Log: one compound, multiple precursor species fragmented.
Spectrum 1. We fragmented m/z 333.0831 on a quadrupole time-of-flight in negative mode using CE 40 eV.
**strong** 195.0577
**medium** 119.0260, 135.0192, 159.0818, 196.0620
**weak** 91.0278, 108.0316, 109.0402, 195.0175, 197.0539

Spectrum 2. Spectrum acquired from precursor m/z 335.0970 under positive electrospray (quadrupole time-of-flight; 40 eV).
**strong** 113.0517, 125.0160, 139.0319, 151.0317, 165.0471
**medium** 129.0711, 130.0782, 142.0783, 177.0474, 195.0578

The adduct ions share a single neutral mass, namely 334.0904 from 333.0831 as [M-H]-; 334.0897 from 335.0970 as [M+H]+.
Question: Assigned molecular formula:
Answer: C17H16ClFN2O2
Question: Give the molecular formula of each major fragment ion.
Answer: from the [M-H]- precursor, 195.0577 C9H8FN2O2-; 159.0818 C11H11O-
Question: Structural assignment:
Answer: O=C(Nc1ccncc1F)C1(c2cccc(Cl)c2)CCOCC1
